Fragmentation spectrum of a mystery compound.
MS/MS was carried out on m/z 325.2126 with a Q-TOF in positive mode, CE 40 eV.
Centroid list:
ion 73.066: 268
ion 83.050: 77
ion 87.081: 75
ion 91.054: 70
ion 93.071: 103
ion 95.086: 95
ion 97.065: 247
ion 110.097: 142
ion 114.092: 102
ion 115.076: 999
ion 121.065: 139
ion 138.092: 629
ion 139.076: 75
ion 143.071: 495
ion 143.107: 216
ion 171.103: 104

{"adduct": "[M+H]+", "fragments": "143.071 C7H11O3+, 138.092 C8H12NO+, 115.076 C6H11O2+", "formula": "C17H28N2O4", "smiles": "CCOC(=O)CC(C)(C)CC(=O)NC1CCC(=O)NC1C1CC1", "name": "ethyl 4-[(2-cyclopropyl-6-oxopiperidin-3-yl)carbamoyl]-3,3-dimethylbutanoate"}
